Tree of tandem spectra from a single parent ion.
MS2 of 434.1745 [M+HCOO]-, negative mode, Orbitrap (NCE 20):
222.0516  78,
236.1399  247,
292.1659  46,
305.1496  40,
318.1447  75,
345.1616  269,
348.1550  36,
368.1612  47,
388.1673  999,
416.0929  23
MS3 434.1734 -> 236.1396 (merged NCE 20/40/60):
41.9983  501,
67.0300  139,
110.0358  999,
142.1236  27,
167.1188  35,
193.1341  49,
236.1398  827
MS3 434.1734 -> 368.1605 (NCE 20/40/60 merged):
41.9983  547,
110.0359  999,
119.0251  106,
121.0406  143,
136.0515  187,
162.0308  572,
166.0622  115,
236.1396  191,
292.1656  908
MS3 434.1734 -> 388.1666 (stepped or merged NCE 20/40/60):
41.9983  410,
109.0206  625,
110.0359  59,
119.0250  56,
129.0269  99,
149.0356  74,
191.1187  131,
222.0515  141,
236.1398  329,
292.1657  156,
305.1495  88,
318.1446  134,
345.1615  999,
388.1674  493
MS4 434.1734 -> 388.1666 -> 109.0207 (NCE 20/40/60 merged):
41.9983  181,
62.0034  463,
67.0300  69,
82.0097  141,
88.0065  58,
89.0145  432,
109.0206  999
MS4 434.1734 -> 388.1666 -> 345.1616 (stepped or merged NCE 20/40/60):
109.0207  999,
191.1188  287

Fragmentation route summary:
C18H26F2N3O7- -(C6H8F2O5)-> C12H18N3O2-
C18H26F2N3O7- -(CH3FO2)-> C17H23FN3O5-
C18H26F2N3O7- -(CH2O2)-> C17H24F2N3O5- -(CHNO)-> C16H23F2N2O4-
What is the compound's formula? C17H25F2N3O5. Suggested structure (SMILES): CCCC(CCC)C(=O)Nc1ccn(C2OC(CO)C(O)C2(F)F)c(=O)n1.
